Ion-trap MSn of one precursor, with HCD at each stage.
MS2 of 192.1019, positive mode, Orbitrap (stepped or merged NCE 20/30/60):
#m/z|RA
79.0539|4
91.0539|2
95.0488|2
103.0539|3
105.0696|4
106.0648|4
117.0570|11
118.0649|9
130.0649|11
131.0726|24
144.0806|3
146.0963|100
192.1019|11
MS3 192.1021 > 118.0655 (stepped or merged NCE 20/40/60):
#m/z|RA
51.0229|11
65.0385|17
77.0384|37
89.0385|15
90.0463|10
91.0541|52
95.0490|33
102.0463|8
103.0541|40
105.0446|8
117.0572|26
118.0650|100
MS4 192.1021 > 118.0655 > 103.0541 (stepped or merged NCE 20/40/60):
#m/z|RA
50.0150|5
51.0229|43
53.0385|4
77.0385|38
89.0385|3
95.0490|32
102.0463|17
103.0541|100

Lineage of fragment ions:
C11H14NO2+ -(C3H6O2)-> C8H8N+ -(HN)-> C8H7+
State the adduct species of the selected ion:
[M+H]+
Candidate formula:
C11H13NO2
2D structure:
CC1CC(C(=O)O)c2ccccc2N1
